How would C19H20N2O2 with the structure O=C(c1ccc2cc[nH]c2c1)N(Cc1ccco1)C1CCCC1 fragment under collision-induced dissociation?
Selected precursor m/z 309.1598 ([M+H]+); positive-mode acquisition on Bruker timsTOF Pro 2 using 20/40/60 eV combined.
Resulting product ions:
[144.045 100], [81.035 46], [116.051 20], [309.161 20], [224.072 3], [130.066 3], [241.134 3], [143.061 2]
